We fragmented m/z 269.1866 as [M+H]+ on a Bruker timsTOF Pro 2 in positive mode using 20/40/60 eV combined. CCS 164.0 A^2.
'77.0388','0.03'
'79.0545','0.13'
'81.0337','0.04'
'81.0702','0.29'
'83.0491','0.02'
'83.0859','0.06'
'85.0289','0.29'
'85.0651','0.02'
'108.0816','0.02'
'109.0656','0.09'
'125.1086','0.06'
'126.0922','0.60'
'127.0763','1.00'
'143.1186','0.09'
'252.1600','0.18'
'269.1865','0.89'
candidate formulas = C14H24N2O3 (+2.4 ppm), C9H25ClN6O (+5.5 ppm), C12H21FN6 (-6.9 ppm); 10 CHNOPSFCl formulas within 10 ppm
formula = C14H24N2O3
fragments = 252.1600 C14H22NO3+, 143.1186 C7H15N2O+, 127.0763 C7H11O2+, 126.0922 C7H12NO+, 109.0656 C7H9O+, 85.0289 C4H5O2+, 81.0702 C6H9+, 79.0545 C6H7+
neutral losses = H3N (ammonia) to 252.1600
smiles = NC(=O)C1CCCC(NC(=O)CCC2CCCO2)C1
